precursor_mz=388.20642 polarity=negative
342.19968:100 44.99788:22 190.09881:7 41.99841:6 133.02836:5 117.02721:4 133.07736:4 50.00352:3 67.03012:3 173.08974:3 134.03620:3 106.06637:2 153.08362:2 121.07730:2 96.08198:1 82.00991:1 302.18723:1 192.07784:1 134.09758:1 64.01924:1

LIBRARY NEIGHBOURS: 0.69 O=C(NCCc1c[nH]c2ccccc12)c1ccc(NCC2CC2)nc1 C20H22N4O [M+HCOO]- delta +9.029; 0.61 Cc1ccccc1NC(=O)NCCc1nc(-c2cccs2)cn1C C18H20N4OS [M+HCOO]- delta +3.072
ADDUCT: [M+HCOO]-
FORMULA: C17H27F2N3O2
PRECURSOR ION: C18H28F2N3O4-
NEUTRAL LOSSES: CH2O2 (formic acid from the adduct) to 342.19968
DIAGNOSTIC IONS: 41.99841 = cyanate
SMILES: CC(C)Cn1ncc(C(=O)NCC2(O)CCCCCC2)c1C(F)F
INSTRUMENT: Orbitrap ID-X
COLLISION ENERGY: stepped or merged NCE 15/20/60
